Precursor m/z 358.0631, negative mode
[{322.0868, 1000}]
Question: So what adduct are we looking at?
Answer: [M+Cl]-
Question: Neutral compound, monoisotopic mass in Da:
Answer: 323.0940
Question: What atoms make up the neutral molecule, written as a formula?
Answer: C14H17N3O4S
Question: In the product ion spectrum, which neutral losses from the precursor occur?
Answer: ClH (hydrogen chloride) to 322.0868
Question: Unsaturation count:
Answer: 8
Question: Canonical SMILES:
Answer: CS(=O)(=O)C1CCN(C(=O)Cn2c(=O)[nH]c3ccccc32)C1
Question: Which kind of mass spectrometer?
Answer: Orbitrap ID-X
Question: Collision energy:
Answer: NCE 15%
